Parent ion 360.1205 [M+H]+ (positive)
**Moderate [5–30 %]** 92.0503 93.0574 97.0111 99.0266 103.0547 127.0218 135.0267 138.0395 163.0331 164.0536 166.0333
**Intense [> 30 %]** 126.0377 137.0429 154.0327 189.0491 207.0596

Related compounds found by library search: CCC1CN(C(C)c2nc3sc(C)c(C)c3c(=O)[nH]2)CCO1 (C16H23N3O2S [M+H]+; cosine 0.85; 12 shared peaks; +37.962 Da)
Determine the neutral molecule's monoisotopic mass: 359.1126
Which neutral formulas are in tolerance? C14H24ClF2NO3S (-0.3 ppm), C18H21N3OS2 (+1.7 ppm), C9H22ClN7O4S (-2.9 ppm), C18H15F6N (+6.6 ppm), C11H19F6NO5 (-9.8 ppm); 89 CHNOPSFCl formulas within 10 ppm
Which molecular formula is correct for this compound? C18H21N3OS2
Major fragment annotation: 207.0596 C10H11N2OS+, 189.0491 C10H9N2S+, 126.0377 C6H8NS+
Structure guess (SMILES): Cc1sc2nc(C(C)N3CCCC3c3ccsc3)[nH]c(=O)c2c1C
MS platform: Bruker timsTOF Pro 2
Which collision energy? 60 eV
CCS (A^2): 182.9
